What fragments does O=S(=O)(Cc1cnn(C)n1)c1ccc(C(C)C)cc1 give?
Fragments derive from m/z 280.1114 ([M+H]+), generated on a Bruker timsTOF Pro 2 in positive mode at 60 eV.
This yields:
69.046 | 0.239; 77.040 | 0.044 = C6H5+; 78.047 | 0.080 = C6H6+; 91.055 | 0.119 = C7H7+; 96.056 | 1.000 = C4H6N3+; 103.055 | 0.095 = C8H7+; 104.063 | 0.372 = C8H8+; 115.055 | 0.038; 117.071 | 0.226 = C9H9+; 134.019 | 0.046 = C8H6S+; 152.029 | 0.079
